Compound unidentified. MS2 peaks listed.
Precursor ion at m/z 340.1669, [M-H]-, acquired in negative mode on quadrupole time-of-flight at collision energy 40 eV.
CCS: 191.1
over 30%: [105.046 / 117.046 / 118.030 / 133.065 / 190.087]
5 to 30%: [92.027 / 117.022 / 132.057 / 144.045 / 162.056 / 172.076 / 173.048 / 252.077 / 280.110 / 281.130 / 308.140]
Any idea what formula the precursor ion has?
C19H22N3O3-
Assign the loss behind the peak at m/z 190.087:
C8H10N2O
Proposed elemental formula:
C19H23N3O3
From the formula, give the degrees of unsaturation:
10
Functional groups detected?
amide; methoxy; benzene ring; pyrrolidine; imidazole
Output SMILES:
COC1CC(c2ncc[nH]2)N(C(=O)c2ccc(OC3CCC3)cc2)C1
Which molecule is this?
2-[(4R)-1-(4-cyclobutoxybenzoyl)-4-methoxypyrrolidin-2-yl]-1H-imidazole
